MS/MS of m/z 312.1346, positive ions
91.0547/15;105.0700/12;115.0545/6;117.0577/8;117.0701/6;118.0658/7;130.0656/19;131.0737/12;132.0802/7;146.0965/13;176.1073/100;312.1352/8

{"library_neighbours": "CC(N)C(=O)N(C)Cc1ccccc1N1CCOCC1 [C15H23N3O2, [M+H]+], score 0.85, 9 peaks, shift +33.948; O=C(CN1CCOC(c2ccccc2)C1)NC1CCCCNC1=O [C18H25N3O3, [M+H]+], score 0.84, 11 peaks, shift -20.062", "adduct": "[M+H]+", "formula": "C17H17N3O3", "fragments": "176.1073 C11H14NO+, 146.0965 C10H12N+, 132.0802 C9H10N+, 131.0737 C9H9N+, 130.0656 C9H8N+, 117.0577 C8H7N+, 105.0700 C8H9+, 91.0547 C7H7+", "smiles": "n1oc(CN2CCOC(c3ccccc3)C2)nc1-c1ccoc1", "instrument": "Bruker timsTOF Pro 2", "collision_energy": "20/40/60 eV combined", "ccs": "172.2"}
